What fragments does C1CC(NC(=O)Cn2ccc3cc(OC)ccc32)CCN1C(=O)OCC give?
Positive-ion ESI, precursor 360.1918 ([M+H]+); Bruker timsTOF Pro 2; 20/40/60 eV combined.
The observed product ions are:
+++ (30-100%) | 160.0763 314.1502 117.0581
++ (5-30%) | 145.0529 360.1922 84.0810 286.1547 128.0713
+ (0-5%) | 188.0712 156.1026 269.1278 188.1075
